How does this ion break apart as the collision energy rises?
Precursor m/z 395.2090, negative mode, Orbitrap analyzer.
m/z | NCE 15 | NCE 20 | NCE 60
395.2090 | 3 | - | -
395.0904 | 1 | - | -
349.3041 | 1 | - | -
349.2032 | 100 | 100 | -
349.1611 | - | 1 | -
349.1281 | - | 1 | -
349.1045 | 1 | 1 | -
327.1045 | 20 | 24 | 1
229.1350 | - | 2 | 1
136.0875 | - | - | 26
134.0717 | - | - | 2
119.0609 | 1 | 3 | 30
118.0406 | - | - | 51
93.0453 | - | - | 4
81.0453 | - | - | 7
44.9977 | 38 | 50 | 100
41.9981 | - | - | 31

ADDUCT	[M+HCOO]-
FRAGMENTS	349.2032 C21H25N4O-, 136.0875 C7H10N3-, 119.0609 C7H7N2-, 118.0406 C6H4N3-, 41.9981 CNO-
FORMULA	C21H26N4O
SMILES	c12[nH]cnc1CCC(NC(=O)NC1C3CCC1Cc1ccccc1C3)C2
NAME	1-(4,5,6,7-tetrahydro-1H-1,3-benzodiazol-5-yl)-3-{tricyclo[8.2.1.0,3,8]trideca-3,5,7-trien-13-yl}urea
